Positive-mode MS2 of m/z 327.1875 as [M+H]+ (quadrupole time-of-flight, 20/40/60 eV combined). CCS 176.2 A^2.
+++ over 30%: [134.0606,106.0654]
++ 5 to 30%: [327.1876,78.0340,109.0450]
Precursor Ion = C20H24FN2O+
Formula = C20H23FN2O
Groups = amide, benzene ring, pyridine, aryl fluoride
Smiles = O=C(CCc1ccccn1)NCC1(c2ccc(F)cc2)CCCC1
